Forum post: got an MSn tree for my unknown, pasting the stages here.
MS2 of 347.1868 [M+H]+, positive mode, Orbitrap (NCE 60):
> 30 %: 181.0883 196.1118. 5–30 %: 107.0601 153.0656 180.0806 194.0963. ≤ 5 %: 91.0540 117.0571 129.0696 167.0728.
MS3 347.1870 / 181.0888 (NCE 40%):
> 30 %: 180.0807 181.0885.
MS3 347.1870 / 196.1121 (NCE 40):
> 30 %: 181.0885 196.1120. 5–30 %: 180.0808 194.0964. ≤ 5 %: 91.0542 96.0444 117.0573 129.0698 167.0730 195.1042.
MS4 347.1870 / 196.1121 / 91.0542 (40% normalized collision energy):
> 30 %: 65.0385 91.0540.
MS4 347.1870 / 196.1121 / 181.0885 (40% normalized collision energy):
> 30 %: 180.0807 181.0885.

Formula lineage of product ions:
C21H23N4O+, minus C8H12N3O gives C13H11N+
C21H23N4O+, minus C7H9N3O gives C14H14N+, minus C7H7N gives C7H7+
C21H23N4O+, minus C7H9N3O gives C14H14N+, minus CH3 gives C13H11N+
Assigned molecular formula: C21H22N4O
Connectivity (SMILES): Cc1ccc(CC(NC(=O)c2n[nH]c3c2CCC3)c2ccccn2)cc1
